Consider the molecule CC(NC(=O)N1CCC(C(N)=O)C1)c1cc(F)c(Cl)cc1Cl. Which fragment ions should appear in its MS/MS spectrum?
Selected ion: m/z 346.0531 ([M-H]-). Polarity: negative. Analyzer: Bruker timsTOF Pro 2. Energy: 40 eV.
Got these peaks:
| m/z (Th) | rel_int | ion |
| ---: | ---: | ---: |
| 70.0293 | 232 | C3H4NO- |
| 113.0720 | 1000 | C5H9N2O- |
| 216.9509 | 65 | C8H2Cl2FNO- |
CCS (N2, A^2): 176.2
